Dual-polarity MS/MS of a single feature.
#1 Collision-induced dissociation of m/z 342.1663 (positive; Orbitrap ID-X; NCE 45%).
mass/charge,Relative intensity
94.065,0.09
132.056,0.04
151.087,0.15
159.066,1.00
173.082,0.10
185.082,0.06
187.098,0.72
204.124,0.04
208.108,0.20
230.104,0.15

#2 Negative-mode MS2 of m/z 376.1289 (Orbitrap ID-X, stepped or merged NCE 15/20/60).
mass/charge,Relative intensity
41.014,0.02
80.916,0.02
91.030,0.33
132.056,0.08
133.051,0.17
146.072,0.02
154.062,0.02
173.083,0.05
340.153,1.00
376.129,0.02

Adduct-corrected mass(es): 341.1590 from 342.1663 as [M+H]+; 341.1595 from 376.1289 as [M+Cl]-.
Formula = C16H19N7O2
Fragments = from the [M+Cl]- precursor, 340.153 C16H18N7O2-, 173.083 C9H9N4-, 133.051 C6H5N4-, 132.056 C7H6N3-, 91.030 C5H3N2-
Smiles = Cn1c(N2CCC(Nc3ncnn4cccc34)C2)cc(=O)n(C)c1=O
